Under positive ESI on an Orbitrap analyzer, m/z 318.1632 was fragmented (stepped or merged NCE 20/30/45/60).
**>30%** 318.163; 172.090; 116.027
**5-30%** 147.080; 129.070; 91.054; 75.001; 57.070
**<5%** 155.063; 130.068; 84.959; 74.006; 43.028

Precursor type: [M+H]+
Formula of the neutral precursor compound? C17H23N3OS
Structure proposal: CC(C)(C)Cc1nnc(NC(=O)CCCc2ccccc2)s1
